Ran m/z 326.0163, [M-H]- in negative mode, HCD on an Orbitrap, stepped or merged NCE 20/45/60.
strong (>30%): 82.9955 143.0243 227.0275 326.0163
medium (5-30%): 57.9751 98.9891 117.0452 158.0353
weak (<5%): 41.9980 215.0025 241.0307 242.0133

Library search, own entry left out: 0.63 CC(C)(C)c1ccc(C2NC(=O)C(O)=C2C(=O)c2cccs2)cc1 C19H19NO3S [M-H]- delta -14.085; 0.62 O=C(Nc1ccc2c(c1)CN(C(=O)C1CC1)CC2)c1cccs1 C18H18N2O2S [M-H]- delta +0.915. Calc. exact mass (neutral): 327.0249. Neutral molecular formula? C14H9N5OS2. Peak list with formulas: 242.0133 C10H4N5OS-, 82.9955 C4H3S-, 41.9980 CNO-. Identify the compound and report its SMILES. O=C(Nc1ccc(-c2nn3cnnc3s2)cc1)c1cccs1.
